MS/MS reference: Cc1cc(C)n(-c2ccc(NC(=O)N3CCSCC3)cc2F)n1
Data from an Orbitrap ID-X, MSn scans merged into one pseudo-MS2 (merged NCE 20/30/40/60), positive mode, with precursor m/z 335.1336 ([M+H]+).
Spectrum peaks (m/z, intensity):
136.0558 = 2%; 148.0433 = 5% [C8H5FN2+]; 148.0558 = 6%; 149.0636 = 7%; 151.0302 = 3% [C7H4FN2O+]; 163.0667 = 7% [C9H8FN2+];
164.0507 = 2% [C9H7FNO+]; 171.0555 = 3% [C10H7N2O+]; 176.0382 = 8% [C9H5FN2O+]; 191.0616 = 3% [C10H8FN2O+]; 192.0568 = 14%; 217.0650 = 2%;
232.0882 = 100% [C12H11FN3O+]; 335.1338 = 19% [C16H20FN4OS+]
